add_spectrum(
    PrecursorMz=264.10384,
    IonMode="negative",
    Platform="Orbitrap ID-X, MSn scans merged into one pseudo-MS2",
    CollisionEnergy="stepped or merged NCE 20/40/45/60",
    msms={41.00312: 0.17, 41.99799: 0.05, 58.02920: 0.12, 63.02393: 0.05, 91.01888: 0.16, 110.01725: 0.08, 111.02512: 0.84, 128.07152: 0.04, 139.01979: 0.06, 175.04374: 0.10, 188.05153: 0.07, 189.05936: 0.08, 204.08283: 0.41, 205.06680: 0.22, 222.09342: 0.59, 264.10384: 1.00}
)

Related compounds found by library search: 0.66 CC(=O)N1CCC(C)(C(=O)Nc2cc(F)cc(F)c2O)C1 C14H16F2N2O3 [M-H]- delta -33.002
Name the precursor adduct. [M-H]-
Formulas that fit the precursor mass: C12H18F3NS (-0.3 ppm), C10H15N7S (+0.6 ppm), C14H16FNO3 (-1.2 ppm), C7H16FN7OS (-3.7 ppm), C9H16F5NO2 (+3.8 ppm); 10 CHNOPSFCl formulas within 5 ppm
Suggest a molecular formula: C14H16FNO3
State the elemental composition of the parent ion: C14H15FNO3-
Notes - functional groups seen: amide, ketone, phenol, benzene ring, piperidine, aryl fluoride
Annotated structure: CC(=O)N1CCC(C(=O)c2cc(F)ccc2O)CC1
